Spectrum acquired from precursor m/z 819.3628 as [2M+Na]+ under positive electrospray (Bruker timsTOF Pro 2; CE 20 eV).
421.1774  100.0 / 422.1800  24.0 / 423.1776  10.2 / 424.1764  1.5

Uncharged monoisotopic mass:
398.1875
Neutral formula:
C19H30N2O5S
